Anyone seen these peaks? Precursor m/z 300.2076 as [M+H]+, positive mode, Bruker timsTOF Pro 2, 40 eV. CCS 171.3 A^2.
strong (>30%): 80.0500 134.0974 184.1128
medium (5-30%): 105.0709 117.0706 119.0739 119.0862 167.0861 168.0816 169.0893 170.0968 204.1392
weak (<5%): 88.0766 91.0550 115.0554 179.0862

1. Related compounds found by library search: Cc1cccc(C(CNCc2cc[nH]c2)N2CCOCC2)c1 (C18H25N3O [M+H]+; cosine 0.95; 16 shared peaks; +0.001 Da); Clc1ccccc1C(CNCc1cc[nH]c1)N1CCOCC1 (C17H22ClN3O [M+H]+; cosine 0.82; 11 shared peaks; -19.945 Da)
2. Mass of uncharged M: 299.1998
3. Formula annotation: C18H25N3O
4. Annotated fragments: 184.1128 C13H14N+; 169.0893 C12H11N+; 134.0974 C9H12N+; 105.0709 C8H9+; 80.0500 C5H6N+
5. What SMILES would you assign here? Cc1ccc(C(CNCc2cc[nH]c2)N2CCOCC2)cc1
